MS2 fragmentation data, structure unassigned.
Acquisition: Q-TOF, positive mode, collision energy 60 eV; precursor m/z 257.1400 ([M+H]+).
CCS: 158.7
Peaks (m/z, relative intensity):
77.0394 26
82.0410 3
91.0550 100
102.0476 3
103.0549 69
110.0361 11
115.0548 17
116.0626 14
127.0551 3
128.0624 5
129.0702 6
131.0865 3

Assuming [M+H]+, subtracting the adduct gives 257.1400 - 1.0073 = 256.1327 Da for the neutral.
Formula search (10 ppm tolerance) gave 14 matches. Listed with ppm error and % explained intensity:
C6H18ClFN8 +0.1 ppm, 70%
C14H16N4O +1.2 ppm, 100%
C11H17FN4O2 -3.2 ppm, 90%
C12H21N2O2P -5.2 ppm, 90%
C7H13FN10 +7.2 ppm, 96%
The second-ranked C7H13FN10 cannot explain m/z 110.0361, whereas C14H16N4O assigns it as C4H4N3O+.
Formula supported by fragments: C14H16N4O, +1.2 ppm, RDBE 9.
Top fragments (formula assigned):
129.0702 C10H9+, loss of C4H8N4O
128.0624 C10H8+, loss of C4H9N4O
116.0626 C9H8+, loss of C5H9N4O
115.0548 C9H7+, loss of C5H10N4O
110.0361 C4H4N3O+, loss of C10H13N
103.0549 C8H7+, loss of C6H10N4O
91.0550 C7H7+, loss of C7H10N4O
82.0410 C3H4N3+, loss of C11H13NO
77.0394 C6H5+, loss of C8H12N4O; phenyl
Annotation: O=C(Nc1cn[nH]c1)NC1(c2ccccc2)CCC1, C14H16N4O
